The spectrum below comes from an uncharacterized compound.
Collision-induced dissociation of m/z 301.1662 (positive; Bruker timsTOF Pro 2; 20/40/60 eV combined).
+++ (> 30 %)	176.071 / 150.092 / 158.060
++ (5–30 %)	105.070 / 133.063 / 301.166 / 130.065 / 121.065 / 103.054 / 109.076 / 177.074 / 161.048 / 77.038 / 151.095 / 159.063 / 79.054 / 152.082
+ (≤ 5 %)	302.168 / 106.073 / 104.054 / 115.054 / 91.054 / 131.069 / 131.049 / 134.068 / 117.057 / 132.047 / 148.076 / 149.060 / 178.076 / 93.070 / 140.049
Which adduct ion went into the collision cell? [M+H]+. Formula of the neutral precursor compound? C16H20N4O2. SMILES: Cn1cc(CCNC(=O)N2CCc3ccc(O)cc3C2)cn1.
